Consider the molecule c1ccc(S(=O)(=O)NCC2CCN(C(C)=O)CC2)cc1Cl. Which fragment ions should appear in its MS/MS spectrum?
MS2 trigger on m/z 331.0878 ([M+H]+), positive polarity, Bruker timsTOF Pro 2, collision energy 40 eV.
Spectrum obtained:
69.0698 | 2 C5H9+ / 96.0817 | 3 C6H10N+ / 98.0971 | 100 C6H12N+ / 111.0005 | 5 / 174.9623 | 3 C6H4ClO2S+ / 289.0775 | 15 C12H18ClN2O2S+
CCS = 174.2
